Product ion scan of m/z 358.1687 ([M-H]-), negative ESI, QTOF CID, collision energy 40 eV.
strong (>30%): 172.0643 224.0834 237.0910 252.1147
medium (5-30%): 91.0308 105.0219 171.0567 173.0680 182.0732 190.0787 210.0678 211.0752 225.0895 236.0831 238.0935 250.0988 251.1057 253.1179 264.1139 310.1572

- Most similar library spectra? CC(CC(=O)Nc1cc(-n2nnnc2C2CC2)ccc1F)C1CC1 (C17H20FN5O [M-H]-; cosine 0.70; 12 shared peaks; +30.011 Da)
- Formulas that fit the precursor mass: C18H22FN5O2 (+0.6 ppm), C10H27ClFN9S (-6.4 ppm), C13H28F2N3O4P (-7.2 ppm); 50 CHNOPSFCl formulas within 10 ppm
- What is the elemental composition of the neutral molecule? C18H22FN5O2
- Identified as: N-[5-(5-cyclopropyl-1H-1,2,3,4-tetrazol-1-yl)-2-fluorophenyl]-2-(oxan-4-yl)propanamide
- Inferred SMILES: c1cc(F)c(NC(=O)C(C)C2CCOCC2)cc1-n1nnnc1C1CC1
